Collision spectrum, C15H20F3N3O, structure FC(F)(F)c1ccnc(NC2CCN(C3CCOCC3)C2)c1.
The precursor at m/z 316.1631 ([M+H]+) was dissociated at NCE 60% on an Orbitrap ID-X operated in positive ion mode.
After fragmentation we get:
{215.0784, 0.35} {187.0476, 0.58} {110.0961, 0.40} {82.0648, 0.68} {70.0648, 1.00} {67.0539, 0.37} {55.0540, 0.40}
